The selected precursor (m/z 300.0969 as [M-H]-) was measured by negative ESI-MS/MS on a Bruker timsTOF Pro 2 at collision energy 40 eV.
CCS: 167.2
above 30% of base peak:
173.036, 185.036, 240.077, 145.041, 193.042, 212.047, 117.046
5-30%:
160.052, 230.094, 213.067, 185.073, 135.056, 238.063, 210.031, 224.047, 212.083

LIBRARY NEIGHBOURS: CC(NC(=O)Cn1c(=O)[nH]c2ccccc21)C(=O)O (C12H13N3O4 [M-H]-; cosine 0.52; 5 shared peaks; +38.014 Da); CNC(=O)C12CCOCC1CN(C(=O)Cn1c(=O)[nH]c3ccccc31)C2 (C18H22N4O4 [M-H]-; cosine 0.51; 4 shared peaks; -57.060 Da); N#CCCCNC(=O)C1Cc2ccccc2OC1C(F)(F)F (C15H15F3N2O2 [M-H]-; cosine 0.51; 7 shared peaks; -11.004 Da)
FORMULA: C13H14F3N3O2
PRECURSOR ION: C13H13F3N3O2-
SMILES: FC(F)(F)C1CCCN1C(=O)c1cc(=O)[nH]c(C2CC2)n1
NAME: 2-cyclopropyl-6-[(2S)-2-(trifluoromethyl)pyrrolidine-1-carbonyl]-3,4-dihydropyrimidin-4-one
